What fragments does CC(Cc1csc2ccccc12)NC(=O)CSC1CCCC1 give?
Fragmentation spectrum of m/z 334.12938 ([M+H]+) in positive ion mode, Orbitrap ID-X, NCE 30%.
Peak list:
ProductMz;intensity (%)
44.04929;20
92.01614;23
118.03182;8
147.02617;8
160.07898;3
175.05766;100
186.09474;3
